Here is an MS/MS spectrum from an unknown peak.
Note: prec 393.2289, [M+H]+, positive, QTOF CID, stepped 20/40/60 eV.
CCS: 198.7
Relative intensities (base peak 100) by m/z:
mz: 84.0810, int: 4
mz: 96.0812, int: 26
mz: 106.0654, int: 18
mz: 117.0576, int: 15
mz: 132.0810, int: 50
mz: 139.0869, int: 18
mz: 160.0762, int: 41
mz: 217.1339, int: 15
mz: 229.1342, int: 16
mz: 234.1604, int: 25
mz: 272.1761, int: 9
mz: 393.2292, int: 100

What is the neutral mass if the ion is [M+H]+? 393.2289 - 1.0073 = 392.2216 Da.
Formula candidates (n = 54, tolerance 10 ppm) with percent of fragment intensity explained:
C14H30FN8O2P +0.7 ppm, 94%
C23H28N4O2 +1.0 ppm, 100%
C20H29FN4O3 -1.9 ppm, 100%
C16H25FN10O +4.9 ppm, 100%
Candidate C23H28N4O2 preferred (+1.0 ppm, RDBE 12); candidates such as C20H29FN4O3 achieve the same coverage only with more heteroatom kinds.
Peak-by-peak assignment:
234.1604 C13H20N3O+, loss of C10H9NO
160.0762 C10H10NO+, loss of C13H19N3O
132.0810 C9H10N+, loss of C14H19N3O2
106.0654 C7H8N+, loss of C16H21N3O2
96.0812 C6H10N+, loss of C17H19N3O2
Final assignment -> N-{1-[(phenylcarbamoyl)methyl]piperidin-4-yl}-5,6,7,8-tetrahydroquinoline-8-carboxamide, C23H28N4O2, O=C(CN1CCC(NC(=O)C2CCCc3cccnc32)CC1)Nc1ccccc1
